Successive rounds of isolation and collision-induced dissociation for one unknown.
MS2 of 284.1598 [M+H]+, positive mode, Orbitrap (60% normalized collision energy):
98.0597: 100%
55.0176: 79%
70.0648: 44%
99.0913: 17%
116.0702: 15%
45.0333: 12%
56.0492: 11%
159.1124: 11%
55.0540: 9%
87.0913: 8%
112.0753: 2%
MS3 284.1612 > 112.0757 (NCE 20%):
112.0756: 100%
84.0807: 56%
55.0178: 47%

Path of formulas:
C13H22N3O4+ -(C7H12N2O3)-> C6H10NO+
formula	C13H21N3O4
smiles	COCC(=O)N1CCN(C(=O)C2CCCC(=O)N2)CC1
